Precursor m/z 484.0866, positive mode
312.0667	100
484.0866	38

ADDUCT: [M+Na]+
FORMULA: C22H23NO6S2
SMILES: COc1ccc(S(=O)(=O)C(CNC(=O)c2cccc(OC)c2OC)c2cccs2)cc1
INSTRUMENT: Orbitrap ID-X
COLLISION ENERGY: NCE 20
